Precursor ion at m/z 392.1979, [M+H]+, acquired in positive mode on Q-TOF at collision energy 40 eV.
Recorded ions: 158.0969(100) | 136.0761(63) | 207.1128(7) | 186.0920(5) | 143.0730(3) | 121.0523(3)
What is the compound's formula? C23H25N3O3
Any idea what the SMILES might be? CCc1cccc2c(CC(=O)NC3CCN(c4ccccc4OC)C3=O)c[nH]c12
